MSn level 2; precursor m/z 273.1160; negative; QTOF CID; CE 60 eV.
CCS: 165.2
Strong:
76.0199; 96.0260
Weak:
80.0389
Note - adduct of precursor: [M-H]-. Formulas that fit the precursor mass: C14H15FN4O (+1.0 ppm), C16H19ClN2 (-1.5 ppm), C8H17F3N4O3 (-7.3 ppm), C8H20ClFN4O3 (+9.0 ppm), C7H20FN4O4P (+9.7 ppm); 22 CHNOPSFCl formulas within 10 ppm. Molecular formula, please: C14H15FN4O. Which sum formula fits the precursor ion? C14H14FN4O-. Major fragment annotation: 96.0260 C5H3FN-. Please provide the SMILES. O=C(NCC1CCc2nccn2C1)c1ccncc1F.
